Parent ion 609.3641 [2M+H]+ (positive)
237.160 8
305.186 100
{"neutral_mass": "304.1787", "formula": "C17H24N2O3", "smiles": "CC1(C)CN(C(=O)C2CC(=O)N(Cc3ccco3)C2)C1(C)C", "instrument": "Bruker timsTOF Pro 2", "collision_energy": "20 eV", "ccs": "249.3"}
